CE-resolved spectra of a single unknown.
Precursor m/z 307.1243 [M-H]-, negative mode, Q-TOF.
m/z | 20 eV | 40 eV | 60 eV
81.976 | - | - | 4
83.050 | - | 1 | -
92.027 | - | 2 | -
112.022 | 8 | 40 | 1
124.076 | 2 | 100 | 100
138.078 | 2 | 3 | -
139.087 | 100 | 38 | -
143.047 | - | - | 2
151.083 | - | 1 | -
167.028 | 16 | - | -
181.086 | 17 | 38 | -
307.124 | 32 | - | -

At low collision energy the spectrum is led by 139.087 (C7H11N2O-); at high energy, 124.076 (C7H10NO-) takes over.
- Main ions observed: 181.086 C8H11N3O2-, 167.028 C7H7N2OS-, 139.087 C7H11N2O-, 124.076 C7H10NO-, 112.022 C5H6NS-
- Give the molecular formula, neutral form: C14H20N4O2S
- Report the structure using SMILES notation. Cc1nc(CNC(=O)Nc2cc(C(C)(C)C)on2)sc1C
- Annotated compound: 1-(5-tert-butyl-1,2-oxazol-3-yl)-3-[(4,5-dimethyl-1,3-thiazol-2-yl)methyl]urea
